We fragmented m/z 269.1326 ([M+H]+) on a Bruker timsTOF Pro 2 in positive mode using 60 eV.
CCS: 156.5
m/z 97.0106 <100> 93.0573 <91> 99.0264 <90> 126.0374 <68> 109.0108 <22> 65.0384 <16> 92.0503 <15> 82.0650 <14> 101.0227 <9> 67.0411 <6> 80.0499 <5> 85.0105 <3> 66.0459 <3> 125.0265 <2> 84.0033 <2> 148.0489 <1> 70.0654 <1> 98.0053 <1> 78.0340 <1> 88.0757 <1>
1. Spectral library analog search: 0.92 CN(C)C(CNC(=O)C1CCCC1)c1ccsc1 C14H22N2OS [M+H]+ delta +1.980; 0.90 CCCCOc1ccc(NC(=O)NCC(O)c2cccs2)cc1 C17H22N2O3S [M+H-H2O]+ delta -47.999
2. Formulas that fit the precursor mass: C13H17F5 (+1.1 ppm), C11H14F2N6 (+1.9 ppm), C13H20N2O2S (+2.9 ppm), C12H25ClO2S (-3.9 ppm), C15H21ClO2 (+8.6 ppm); 19 CHNOPSFCl formulas within 10 ppm
3. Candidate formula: C13H20N2O2S
4. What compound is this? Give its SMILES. CCC(=O)NCC(c1cccs1)N1CCOCC1
5. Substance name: N-[2-(morpholin-4-yl)-2-(thiophen-2-yl)ethyl]propanamide
